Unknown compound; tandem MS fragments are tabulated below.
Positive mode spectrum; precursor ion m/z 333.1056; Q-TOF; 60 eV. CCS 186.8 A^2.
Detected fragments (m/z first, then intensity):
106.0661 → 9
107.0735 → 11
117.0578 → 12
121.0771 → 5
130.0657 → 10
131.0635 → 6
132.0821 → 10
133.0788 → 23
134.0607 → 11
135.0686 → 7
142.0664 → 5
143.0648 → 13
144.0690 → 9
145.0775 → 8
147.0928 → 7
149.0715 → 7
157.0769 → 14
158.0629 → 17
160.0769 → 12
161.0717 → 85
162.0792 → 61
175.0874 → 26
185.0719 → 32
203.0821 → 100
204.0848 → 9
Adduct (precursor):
[M+H]+
Neutral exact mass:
332.0972
Ion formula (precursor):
C17H15F2N2O3+
Propose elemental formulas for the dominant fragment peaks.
162.0792 C9H10N2O+, 149.0715 C8H9N2O+, 142.0664 C7H9FNO+, 117.0578 C8H7N+
Which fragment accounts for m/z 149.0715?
C8H9N2O+
What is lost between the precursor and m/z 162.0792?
C8H5F2O2
MolecularFormula:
C17H14F2N2O3
Determine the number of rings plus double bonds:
11
Functional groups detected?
amide; lactam; benzene ring; aryl fluoride
Any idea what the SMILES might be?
O=C(COc1cc(F)ccc1F)Nc1ccc2c(c1)CCC(=O)N2
